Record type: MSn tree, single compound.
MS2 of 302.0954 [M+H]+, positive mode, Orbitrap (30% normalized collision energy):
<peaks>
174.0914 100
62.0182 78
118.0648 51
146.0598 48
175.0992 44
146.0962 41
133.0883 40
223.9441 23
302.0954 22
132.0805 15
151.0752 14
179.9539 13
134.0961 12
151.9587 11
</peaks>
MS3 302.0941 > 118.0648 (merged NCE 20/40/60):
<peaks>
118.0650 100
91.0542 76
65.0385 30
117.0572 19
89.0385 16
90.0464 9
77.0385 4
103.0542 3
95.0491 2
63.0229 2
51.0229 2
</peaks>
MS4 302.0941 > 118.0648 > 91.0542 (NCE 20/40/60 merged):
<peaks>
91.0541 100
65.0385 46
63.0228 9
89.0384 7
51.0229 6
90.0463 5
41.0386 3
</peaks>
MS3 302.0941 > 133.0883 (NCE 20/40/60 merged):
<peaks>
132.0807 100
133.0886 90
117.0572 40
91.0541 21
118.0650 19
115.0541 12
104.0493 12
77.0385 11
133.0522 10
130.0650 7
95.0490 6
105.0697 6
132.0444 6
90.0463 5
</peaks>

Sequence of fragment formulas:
C17H17ClNO2+ -(C9H9ClO2)-> C8H8N+ -(CHN)-> C7H7+
C17H17ClNO2+ -(C8H6ClO2)-> C9H11N+
{"formula": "C17H16ClNO2", "smiles": "O=C(COc1ccccc1Cl)N1CCCc2ccccc21"}
